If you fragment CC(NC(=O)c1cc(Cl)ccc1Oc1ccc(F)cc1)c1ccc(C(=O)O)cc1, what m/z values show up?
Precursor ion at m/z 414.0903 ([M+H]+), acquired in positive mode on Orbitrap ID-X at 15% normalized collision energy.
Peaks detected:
        mass    rel. int.   Annotation
--------------------------------------
     266.038          999 C13H10ClFNO2+
     149.059          350      C9H9O2+
     414.090          349 C22H18ClFNO4+
     249.011          185  C13H7ClFO2+
